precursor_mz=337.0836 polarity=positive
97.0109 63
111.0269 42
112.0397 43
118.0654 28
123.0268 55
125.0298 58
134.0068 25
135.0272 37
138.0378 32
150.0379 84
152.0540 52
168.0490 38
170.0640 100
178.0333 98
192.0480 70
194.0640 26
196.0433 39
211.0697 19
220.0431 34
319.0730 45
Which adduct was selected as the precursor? [M+H]+
Top-ranked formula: C13H15F3N2O3S
What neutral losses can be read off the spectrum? H2O (water) to 319.0730
Molecular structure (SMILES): O=C(CC(=O)N1CCOC(c2cccs2)C1)NCC(F)(F)F
MS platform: Bruker timsTOF Pro 2
Energy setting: 40 eV
Collision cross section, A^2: 170.4
